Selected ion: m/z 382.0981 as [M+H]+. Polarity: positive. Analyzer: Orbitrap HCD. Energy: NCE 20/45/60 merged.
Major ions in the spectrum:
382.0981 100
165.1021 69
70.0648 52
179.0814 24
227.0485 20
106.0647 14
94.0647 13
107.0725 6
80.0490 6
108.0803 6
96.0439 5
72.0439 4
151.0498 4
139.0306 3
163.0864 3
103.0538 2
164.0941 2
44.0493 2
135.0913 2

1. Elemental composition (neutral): C17H20ClN3O3S
2. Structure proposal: CN1CCCn2cc(S(=O)(=O)NCCc3ccc(Cl)cc3)cc2C1=O
3. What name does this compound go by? N-[2-(4-CHLOROPHENYL)ETHYL]-2-METHYL-1-OXO-1H,2H,3H,4H,5H-PYRROLO[1,2-A][1,4]DIAZEPINE-8-SULFONAMIDE
